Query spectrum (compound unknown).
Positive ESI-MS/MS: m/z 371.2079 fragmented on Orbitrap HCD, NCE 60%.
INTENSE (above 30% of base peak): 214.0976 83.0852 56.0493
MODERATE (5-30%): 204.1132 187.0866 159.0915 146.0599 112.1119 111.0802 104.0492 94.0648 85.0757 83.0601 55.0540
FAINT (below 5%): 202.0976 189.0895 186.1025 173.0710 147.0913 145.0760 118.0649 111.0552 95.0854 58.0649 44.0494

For [M+H]+ the neutral molecule weighs 371.2079 - 1.0073 = 370.2006.
Searched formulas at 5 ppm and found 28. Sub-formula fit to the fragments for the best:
C11H28FN8O3P +0.1 ppm, 93%
C20H26N4O3 +0.4 ppm, 100%
C13H26N10OS -1.5 ppm, 81%
C14H27N8O2P +3.1 ppm, 81%
C13H23FN10O2 +4.5 ppm, 81%
Formula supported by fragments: C20H26N4O3, +0.4 ppm, RDBE 10.
My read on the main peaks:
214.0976 C12H12N3O+, loss of C8H15NO2
204.1132 C11H14N3O+, loss of C9H13NO2
159.0915 C10H11N2+, loss of C10H16N2O3
83.0852 C6H11+, loss of C14H16N4O3
83.0601 C4H7N2+, loss of C16H20N2O3
56.0493 C3H6N+, loss of C17H21N3O3
55.0540 C4H7+, loss of C16H20N4O3
Suggested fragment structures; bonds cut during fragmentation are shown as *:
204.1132 *Nc1c(C)n(C)n(-c2ccccc2)c1=O
83.0852 *C1CCCCC1
Match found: C20H26N4O3 / Cc1c(NC(=O)CNC(=O)C2CCCCC2)c(=O)n(-c2ccccc2)n1C
